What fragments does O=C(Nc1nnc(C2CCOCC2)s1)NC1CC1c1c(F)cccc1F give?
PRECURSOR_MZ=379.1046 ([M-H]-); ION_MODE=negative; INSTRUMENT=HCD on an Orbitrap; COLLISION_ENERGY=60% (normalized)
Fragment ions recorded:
x = np.array([41.0140, 41.9979, 45.9751, 57.9750, 72.9858, 93.0450, 144.0446, 146.0402, 184.0537])
height = np.array([184, 191, 28, 860, 999, 62, 63, 28, 132])
